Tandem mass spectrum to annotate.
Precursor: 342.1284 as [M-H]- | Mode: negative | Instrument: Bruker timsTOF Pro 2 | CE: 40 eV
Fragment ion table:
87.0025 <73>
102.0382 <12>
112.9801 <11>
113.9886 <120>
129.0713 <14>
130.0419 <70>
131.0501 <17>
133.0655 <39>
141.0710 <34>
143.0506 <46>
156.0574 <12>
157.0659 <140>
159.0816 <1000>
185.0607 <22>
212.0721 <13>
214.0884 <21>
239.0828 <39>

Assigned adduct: [M-H]-. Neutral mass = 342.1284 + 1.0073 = 343.1357 Da.
formula_candidates=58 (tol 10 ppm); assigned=C18H21N3O2S; error=+0.7 ppm; rdbe=10
Product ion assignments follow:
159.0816 C11H11O-, loss of C7H9N3OS
157.0659 C11H9O-, loss of C7H11N3OS
143.0506 C10H7O-, loss of C8H13N3OS
141.0710 C11H9-, loss of C7H11N3O2S
133.0655 C9H9O-, loss of C9H11N3OS
87.0025 C2H3N2S-, loss of C16H17NO2
Cleaved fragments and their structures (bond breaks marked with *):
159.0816 *C1CC12CCOc1ccccc12
157.0659 *C1CC12CCOc1ccccc12
133.0655 *C1(*)CCOc2ccccc21
87.0025 *c1nnc(*)s1
With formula C18H21N3O2S, the structure that explains the spectrum is CC(C)c1nnc(CNC(=O)C2CC23CCOc2ccccc23)s1.
Configuration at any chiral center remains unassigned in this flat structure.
